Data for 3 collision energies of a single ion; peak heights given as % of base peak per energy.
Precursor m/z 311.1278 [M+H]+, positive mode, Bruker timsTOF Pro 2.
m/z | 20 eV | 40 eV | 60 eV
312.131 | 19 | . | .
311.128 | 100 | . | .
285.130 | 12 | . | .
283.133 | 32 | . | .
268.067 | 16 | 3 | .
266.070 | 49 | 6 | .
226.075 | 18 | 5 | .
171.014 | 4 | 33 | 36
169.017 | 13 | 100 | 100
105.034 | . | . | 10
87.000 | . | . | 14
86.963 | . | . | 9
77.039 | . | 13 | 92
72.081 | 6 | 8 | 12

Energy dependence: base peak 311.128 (C14H20ClN4O2+) at low CE -> 169.017 (C7H6ClN2O+) at high CE.
Formula	C14H19ClN4O2
Smiles	C1CC1c1n[nH]c(C(=O)N2CCCN(CC)C(=O)C2)c1Cl
